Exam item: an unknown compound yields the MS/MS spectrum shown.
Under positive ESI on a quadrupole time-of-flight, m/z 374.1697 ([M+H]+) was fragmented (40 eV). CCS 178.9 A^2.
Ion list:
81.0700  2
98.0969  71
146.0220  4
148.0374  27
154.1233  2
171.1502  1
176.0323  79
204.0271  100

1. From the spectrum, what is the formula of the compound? C17H22F3N3O3
2. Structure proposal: CCNC(=O)C1(NC(=O)Cn2cccc(C(F)(F)F)c2=O)CCCCC1
3. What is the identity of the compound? N-ethyl-1-{2-[2-oxo-3-(trifluoromethyl)-1,2-dihydropyridin-1-yl]acetamido}cyclohexane-1-carboxamide
